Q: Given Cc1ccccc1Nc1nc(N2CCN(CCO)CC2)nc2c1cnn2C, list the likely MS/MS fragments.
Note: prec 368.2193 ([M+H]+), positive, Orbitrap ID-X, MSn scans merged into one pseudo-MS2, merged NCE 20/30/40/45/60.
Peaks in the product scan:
strong (>30%): 281.1509 [C15H17N6+] 368.2195 [C19H26N7O+]
medium (5-30%): 91.0542 [C7H7+] 238.1087 [C13H12N5+]
weak (<5%): 70.0651 [C4H8N+] 88.0757 [C4H10NO+] 114.0913 [C6H12NO+] 116.0495 155.0603 307.1666 [C17H19N6+]
